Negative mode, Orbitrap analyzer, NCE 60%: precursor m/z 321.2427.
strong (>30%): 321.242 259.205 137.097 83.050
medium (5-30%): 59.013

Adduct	[M-H]-
Formula	C20H34O3
Diagnostic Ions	59.013 = acetate or sugar cross-ring ion
Rdbe	4
Class	Prenol lipids / Diterpenoids
Groups	carboxylic acid, alcohol
Smiles	C=C1CCC2C(C)(C)CC(O)CC2(C)C1CCC(C)CC(=O)O
